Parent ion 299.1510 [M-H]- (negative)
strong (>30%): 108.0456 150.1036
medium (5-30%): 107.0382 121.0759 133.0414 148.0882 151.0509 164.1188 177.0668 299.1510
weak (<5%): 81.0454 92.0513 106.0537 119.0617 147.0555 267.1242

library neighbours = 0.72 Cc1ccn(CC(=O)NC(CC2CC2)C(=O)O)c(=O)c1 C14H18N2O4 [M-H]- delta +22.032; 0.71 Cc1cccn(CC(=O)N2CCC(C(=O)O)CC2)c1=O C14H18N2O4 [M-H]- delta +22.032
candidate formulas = C16H20N4O2 (-1.2 ppm), C11H20F4N4O (+3.2 ppm), C9H17FN10O (+4.0 ppm), C14H19F3N4 (+7.0 ppm); 26 CHNOPSFCl formulas within 10 ppm
formula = C16H20N4O2
name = 3-[3-(1H-imidazol-2-yl)piperidine-1-carbonyl]-2-methoxy-6-methylpyridine
smiles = COc1nc(C)ccc1C(=O)N1CCCC(c2ncc[nH]2)C1
instrument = Bruker timsTOF Pro 2
collision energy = 40 eV
ccs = 174.8
